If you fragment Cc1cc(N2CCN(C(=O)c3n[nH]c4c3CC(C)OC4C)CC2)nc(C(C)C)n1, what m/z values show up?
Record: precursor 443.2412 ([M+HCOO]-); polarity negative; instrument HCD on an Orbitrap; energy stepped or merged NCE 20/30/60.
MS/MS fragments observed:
Strong [over 30%]: 397.2356. Medium [5 to 30%]: 41.9980	107.0609	133.0765	150.1029	151.0869	176.0822	219.1244. Weak [up to 5%]: 106.0657	177.1026	220.1083	285.1712	353.2086.
